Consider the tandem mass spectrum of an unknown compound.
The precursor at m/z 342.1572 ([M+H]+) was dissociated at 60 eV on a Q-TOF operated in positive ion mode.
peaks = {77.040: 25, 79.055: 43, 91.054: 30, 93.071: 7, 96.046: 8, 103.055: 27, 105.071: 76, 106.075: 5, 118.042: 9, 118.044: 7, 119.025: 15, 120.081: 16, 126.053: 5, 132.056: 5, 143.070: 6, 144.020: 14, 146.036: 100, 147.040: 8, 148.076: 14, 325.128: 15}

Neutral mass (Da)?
341.1488
Give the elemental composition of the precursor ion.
C17H20N5O3+
What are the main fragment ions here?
146.036 C7H4N3O+, 144.020 C7H2N3O+, 120.081 C8H10N+, 105.071 C8H9+, 103.055 C8H7+, 91.054 C7H7+, 79.055 C6H7+, 77.040 C6H5+
Fragment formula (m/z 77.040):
C6H5+
For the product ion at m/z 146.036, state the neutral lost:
C10H16N2O2
Neutral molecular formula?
C17H19N5O3
In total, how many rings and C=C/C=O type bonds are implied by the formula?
11
Groups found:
amide; methoxy; pyrrolidine; pyrazole; pyrimidine
2D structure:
COC1C2CC3CN(C(=O)c4ccnc5c(C(N)=O)cnn45)C1C3C2
